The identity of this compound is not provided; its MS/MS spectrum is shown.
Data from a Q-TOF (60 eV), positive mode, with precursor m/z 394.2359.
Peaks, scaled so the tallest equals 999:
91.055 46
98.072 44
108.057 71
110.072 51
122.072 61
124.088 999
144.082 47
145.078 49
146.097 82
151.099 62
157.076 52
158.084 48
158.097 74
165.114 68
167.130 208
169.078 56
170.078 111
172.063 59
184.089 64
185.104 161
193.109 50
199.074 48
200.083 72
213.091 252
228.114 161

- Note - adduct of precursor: [M+H]+
- What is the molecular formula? C21H27N7O
- Top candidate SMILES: CCc1c(NC(=O)N2CCN(c3cc(C)[nH]n3)CC2)cnn1-c1cccc(C)c1
